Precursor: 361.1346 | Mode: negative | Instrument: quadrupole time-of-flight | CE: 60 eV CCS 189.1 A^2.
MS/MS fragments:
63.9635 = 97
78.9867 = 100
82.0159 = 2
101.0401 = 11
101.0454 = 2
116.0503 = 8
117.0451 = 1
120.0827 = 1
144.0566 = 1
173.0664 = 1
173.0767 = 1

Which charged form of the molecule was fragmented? [M-H]-
Top-ranked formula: C17H22N4O3S
Annotation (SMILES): c1(-c2cn(CC(=O)NC3CCCCC3S(C)(=O)=O)nn2)ccccc1
